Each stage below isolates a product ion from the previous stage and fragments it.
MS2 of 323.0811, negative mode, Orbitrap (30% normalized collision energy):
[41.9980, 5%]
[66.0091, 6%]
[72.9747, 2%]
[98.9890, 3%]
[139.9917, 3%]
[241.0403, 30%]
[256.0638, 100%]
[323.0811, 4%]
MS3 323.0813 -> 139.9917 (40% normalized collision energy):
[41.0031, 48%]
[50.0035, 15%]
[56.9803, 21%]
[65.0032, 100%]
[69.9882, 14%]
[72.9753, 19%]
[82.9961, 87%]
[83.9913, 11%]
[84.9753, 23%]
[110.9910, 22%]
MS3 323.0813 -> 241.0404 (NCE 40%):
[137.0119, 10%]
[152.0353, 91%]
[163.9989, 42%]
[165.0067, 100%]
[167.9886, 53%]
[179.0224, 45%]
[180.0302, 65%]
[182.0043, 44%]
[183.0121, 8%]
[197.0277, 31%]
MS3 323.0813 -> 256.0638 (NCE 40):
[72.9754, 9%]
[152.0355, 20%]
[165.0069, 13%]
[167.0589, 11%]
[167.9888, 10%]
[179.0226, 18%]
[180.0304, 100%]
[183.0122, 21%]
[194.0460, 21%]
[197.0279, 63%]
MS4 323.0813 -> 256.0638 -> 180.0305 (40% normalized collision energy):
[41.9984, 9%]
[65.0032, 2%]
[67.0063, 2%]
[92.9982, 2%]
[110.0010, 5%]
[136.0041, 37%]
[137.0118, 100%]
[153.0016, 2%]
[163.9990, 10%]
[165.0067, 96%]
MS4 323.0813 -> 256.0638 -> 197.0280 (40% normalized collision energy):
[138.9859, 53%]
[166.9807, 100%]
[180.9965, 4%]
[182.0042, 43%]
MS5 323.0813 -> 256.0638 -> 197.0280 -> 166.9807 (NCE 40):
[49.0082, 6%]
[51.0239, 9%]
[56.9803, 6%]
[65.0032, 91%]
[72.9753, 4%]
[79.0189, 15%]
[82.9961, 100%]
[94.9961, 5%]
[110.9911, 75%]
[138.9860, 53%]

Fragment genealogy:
C13H15N4O4S- -(C9H13NO3)-> C4H2N3OS-
C13H15N4O4S- -(C2HN3)-> C11H14NO4S- -(C2H5NO)-> C9H9O3S- -(C2H6)-> C7H3O3S-
Precursor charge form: [M-H]-. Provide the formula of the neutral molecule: C13H16N4O4S. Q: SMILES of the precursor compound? COc1cc(NC(=O)CSc2cn[nH]n2)cc(OC)c1OC. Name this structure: 2-(1H-1,2,3-triazol-5-ylsulfanyl)-N-(3,4,5-trimethoxyphenyl)acetamide.
